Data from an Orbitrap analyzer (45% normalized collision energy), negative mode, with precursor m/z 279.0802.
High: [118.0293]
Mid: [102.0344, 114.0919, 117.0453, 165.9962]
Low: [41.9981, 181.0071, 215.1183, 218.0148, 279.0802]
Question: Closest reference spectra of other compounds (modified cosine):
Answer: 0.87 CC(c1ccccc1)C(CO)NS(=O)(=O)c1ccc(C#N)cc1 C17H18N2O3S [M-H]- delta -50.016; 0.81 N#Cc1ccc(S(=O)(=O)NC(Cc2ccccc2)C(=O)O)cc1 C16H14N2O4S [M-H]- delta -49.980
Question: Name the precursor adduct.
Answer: [M-H]-
Question: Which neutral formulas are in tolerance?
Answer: C11H18FO5P (-0.4 ppm), C12H18ClFO4 (-1.0 ppm), C11H18F2N2S2 (-1.7 ppm), C13H16N2O3S (-2.5 ppm), C15H17ClO3 (+3.1 ppm); 17 CHNOPSFCl formulas within 5 ppm
Question: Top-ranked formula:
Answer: C13H16N2O3S
Question: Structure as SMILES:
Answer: CC(C)CCC(=O)NS(=O)(=O)c1cccc(C#N)c1
